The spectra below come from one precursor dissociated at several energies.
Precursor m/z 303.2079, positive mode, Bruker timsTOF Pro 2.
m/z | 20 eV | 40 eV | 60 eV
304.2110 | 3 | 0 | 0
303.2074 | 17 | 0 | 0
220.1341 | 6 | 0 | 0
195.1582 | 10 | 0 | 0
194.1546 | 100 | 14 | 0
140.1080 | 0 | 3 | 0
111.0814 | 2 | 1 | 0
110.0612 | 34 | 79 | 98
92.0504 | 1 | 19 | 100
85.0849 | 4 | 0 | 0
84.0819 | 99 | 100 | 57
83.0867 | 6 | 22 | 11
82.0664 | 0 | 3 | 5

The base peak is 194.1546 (C12H20NO+) when the collision energy is low and 92.0504 (C6H6N+) when it is high.
- Give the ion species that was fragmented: [M+H]+
- what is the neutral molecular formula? C18H26N2O2
- Which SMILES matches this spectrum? Cc1ccnc(OC2CCN(C(=O)C(C)C3CCC3)CC2)c1
